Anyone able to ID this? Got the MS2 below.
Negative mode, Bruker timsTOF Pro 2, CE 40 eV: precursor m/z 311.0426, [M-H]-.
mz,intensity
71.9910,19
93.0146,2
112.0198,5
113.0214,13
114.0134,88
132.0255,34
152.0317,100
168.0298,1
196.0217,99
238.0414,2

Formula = C12H10F2N4O2S
Smiles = Cc1nsc(NC(=O)CNC(=O)c2cc(F)cc(F)c2)n1
